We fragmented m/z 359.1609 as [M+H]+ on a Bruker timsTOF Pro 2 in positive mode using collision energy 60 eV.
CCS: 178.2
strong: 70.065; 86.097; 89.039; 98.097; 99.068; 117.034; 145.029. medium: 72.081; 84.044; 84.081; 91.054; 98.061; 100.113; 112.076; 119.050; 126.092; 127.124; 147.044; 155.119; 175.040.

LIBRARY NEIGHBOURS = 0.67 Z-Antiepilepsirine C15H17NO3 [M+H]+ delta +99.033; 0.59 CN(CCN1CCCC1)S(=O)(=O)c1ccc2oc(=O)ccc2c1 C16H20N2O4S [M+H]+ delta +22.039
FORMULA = C19H22N2O5
PRECURSOR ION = C19H23N2O5+
FRAGMENTS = 175.040 C10H7O3+, 145.029 C9H5O2+, 126.092 C7H12NO+, 117.034 C8H5O+, 99.068 C5H9NO+, 98.097 C6H12N+, 86.097 C5H12N+, 70.065 C4H8N+
SMILES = CCCN1CCCN(C(=O)COc2ccc3ccc(=O)oc3c2)CC1=O
NAME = 4-{2-[(2-oxo-2H-chromen-7-yl)oxy]acetyl}-1-propyl-1,4-diazepan-2-one
